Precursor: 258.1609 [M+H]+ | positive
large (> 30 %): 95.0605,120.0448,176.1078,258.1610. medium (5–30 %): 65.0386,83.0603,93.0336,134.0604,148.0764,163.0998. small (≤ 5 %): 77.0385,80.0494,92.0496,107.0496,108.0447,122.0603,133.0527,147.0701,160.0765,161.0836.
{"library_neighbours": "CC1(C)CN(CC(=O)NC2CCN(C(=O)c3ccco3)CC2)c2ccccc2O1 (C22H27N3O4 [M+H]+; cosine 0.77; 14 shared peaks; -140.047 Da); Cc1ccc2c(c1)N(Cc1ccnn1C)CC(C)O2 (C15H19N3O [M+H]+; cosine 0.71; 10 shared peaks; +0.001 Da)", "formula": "C15H19N3O", "precursor_ion": "C15H20N3O+", "diagnostic_ions": "77.0385 = phenyl", "groups": "aniline nitrogen; benzene ring; pyrazole", "smiles": "Cn1nccc1CN1CC(C)(C)Oc2ccccc21", "name": "2,2-dimethyl-4-[(1-methyl-1H-pyrazol-5-yl)methyl]-3,4-dihydro-2H-1,4-benzoxazine", "instrument": "Bruker timsTOF Pro 2", "collision_energy": "20/40/60 eV combined", "ccs": "163.7"}
